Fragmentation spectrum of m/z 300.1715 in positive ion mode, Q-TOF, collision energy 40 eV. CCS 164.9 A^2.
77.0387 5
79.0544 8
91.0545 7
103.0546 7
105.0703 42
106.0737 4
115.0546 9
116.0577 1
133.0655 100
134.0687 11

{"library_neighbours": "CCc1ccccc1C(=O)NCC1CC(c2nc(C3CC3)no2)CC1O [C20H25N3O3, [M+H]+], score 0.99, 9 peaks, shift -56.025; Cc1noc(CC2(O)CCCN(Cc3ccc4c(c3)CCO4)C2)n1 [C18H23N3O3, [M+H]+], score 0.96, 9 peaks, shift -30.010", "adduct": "[M+H]+", "neutral_mass": "299.1634", "candidate_formulas": "C12H24F3N3S (-0.3 ppm), C9H23ClFN7O (+1.9 ppm), C17H21N3O2 (+2.8 ppm), C9H26ClN7S (-5.6 ppm), C12H22ClN7 (+5.7 ppm); 21 CHNOPSFCl formulas within 10 ppm", "formula": "C17H21N3O2", "groups": "amide; benzene ring", "smiles": "C1(c2ncon2)CCCCCN1C(=O)c1ccccc1CC"}
